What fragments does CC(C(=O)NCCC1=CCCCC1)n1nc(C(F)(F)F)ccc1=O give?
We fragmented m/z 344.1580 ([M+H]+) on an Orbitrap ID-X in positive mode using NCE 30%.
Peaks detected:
strong (>30%): 109.1011 [C8H13+] 191.0426 [C7H6F3N2O+] 219.0375 [C8H6F3N2O2+]
medium (5-30%): 67.0541 [C5H7+] 126.1276 [C8H16N+] 165.0270 [C5H4F3N2O+]
